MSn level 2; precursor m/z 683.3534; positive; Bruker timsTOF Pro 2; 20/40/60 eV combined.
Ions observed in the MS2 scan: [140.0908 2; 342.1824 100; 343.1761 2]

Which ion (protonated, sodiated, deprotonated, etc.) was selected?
[2M+H]+
Assigned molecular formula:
C19H23N3O3
